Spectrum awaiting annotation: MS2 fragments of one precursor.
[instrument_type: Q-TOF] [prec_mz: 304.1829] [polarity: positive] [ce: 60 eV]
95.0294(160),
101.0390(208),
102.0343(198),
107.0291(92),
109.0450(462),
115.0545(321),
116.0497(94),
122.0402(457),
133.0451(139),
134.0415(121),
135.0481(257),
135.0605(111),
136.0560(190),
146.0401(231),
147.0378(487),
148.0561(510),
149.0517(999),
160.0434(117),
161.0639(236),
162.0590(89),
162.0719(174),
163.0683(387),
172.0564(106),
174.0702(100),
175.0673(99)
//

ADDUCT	[M+H]+
DIAGNOSTIC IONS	109.0450 = fluorobenzyl
FORMULA	C17H22FN3O
SMILES	C(#N)c1c(F)cccc1N1CCOC(CN(C)CC2CC2)C1
